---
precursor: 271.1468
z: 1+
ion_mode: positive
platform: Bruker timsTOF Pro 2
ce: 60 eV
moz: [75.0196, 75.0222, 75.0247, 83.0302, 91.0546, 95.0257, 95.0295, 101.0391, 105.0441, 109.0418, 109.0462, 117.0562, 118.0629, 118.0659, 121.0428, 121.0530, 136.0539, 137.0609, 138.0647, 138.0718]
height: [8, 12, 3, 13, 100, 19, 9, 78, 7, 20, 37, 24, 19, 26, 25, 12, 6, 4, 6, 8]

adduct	[M+H]+
neutral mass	270.1380
formula	C13H19FN2O3
fragments	109.0462 C7H6F+; 101.0391 C8H5+; 95.0295 C6H4F+; 91.0546 C7H7+; 75.0222 C6H3+
smiles	c1(C(CNC(=O)NC(C)CO)OC)ccc(F)cc1
